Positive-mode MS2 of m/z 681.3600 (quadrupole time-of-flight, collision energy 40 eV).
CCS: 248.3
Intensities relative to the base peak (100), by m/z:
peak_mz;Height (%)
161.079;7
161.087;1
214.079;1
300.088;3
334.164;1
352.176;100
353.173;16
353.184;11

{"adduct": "[2M+Na]+", "neutral_mass": "329.1852", "formula": "C17H23N5O2", "smiles": "CC(NC(=O)NCCNc1ncccn1)c1cc(C)ccc1OC"}
